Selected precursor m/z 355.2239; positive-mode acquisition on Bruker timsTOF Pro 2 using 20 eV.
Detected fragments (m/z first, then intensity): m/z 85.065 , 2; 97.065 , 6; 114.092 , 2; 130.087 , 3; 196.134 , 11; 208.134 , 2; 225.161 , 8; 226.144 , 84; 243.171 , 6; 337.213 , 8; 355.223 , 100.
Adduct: [M+H]+
Candidate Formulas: C11H30N8O3S (+1.3 ppm), C18H30N2O5 (+3.3 ppm), C11H27FN8O4 (+7.6 ppm); 32 CHNOPSFCl formulas within 10 ppm
Formula: C18H30N2O5
Smiles: O=C(NCC1(NC(=O)C2CCCCO2)CCOCC1)C1CCCCO1
